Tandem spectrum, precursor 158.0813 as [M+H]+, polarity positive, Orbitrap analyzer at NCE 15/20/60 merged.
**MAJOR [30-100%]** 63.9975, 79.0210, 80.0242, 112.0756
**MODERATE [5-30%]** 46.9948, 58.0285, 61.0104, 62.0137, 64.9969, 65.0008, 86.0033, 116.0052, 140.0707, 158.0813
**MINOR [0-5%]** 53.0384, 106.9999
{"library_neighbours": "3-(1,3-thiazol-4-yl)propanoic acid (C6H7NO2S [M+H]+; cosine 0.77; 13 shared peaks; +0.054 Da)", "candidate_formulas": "C7H11NO3 (+0.8 ppm)", "formula": "C7H11NO3", "smiles": "CNC(=O)C1(C(=O)O)CCC1"}
